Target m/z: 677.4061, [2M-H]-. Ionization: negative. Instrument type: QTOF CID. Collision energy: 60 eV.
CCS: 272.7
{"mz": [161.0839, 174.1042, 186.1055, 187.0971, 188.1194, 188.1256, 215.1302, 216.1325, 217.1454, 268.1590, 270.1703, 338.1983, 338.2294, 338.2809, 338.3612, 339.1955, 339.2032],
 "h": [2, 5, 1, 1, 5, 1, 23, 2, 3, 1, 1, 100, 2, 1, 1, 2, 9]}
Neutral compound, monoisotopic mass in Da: 339.2059
Which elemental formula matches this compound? C19H25N5O
Formula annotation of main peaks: 338.1983 C19H24N5O-; 215.1302 C12H15N4-; 188.1194 C11H14N3-; 174.1042 C10H12N3-
Structure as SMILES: c1(C2CN(Cc3cnc(C4CC4)o3)CC2C2CC2)nc(C2CC2)n[nH]1
